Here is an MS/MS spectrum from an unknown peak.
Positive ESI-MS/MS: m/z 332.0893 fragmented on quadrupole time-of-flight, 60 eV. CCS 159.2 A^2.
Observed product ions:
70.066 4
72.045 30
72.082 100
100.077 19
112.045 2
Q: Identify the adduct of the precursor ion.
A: [M+H]+
Q: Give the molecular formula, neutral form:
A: C10H16F3N3O4S
Q: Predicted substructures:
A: amide, lactam, sulfonamide, trifluoromethyl
Q: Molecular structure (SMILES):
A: FC(F)(F)CN1CN(S(=O)(=O)C(C)C(=O)N(C)C)CC1=O
